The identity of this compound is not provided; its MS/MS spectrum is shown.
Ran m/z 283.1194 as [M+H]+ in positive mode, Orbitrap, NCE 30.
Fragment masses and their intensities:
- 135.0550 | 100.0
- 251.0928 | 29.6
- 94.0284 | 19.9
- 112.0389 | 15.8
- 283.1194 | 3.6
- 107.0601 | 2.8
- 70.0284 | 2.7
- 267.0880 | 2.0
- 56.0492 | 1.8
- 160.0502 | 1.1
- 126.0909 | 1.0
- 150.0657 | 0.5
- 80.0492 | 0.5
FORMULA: C15H14N4O2
SMILES: COc1ccccc1-c1noc(-c2cnc(C)nc2C)n1
